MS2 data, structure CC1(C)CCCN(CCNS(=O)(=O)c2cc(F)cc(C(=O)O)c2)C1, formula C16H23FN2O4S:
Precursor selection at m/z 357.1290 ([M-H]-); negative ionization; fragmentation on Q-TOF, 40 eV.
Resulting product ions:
s (> 30 %): 219.1171 [C9H19N2O2S-] | m (5–30 %): 201.1060 [C9H17N2OS-], 313.1392 [C15H22FN2O2S-] | w (≤ 5 %): 64.9696 [HO2S-], 218.1184
Collision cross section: 190.5
